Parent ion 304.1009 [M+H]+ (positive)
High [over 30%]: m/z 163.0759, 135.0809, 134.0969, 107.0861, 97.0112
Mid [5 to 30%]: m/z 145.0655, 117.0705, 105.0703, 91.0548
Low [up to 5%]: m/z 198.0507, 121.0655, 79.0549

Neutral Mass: 303.0929
Candidate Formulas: C9H23ClN3O2PS (-0.3 ppm), C16H17NO3S (+2.3 ppm), C10H20Cl2FN3O2 (+6.5 ppm), C8H14ClN9O2 (-7.5 ppm), C9H17F3N3O3P (-7.7 ppm); 45 CHNOPSFCl formulas within 10 ppm
Formula: C16H17NO3S
Diagnostic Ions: 91.0548 = benzyl/tropylium
Smiles: Cc1cc(C)cc(C(NC(=O)Cc2ccsc2)C(=O)O)c1
Name: 2-(3,5-dimethylphenyl)-2-[2-(thiophen-3-yl)acetamido]acetic acid
Instrument: Bruker timsTOF Pro 2
Collision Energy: 40 eV
Ccs: 246.3
